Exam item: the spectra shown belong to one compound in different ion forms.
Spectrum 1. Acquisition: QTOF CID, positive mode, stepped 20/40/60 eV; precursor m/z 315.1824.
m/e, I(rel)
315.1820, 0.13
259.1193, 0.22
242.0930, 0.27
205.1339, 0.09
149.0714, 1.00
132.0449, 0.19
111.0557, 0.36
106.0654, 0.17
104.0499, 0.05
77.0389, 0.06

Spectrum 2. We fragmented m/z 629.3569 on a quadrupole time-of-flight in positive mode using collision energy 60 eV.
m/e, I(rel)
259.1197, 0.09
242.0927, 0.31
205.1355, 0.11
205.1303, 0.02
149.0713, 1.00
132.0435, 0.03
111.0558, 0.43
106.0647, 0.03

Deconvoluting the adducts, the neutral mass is 314.1751 from 315.1824 as [M+H]+; 314.1748 from 629.3569 as [2M+H]+.
Formula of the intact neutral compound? C17H22N4O2. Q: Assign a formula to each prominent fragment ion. from the [2M+H]+ precursor, 259.1197 C13H15N4O2+, 242.0927 C13H12N3O2+, 205.1355 C12H17N2O+, 149.0713 C8H9N2O+, 111.0558 C5H7N2O+. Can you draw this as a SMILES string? CC(C)(C)NC(=O)c1ccc(NCc2nnc(C3CC3)o2)cc1.
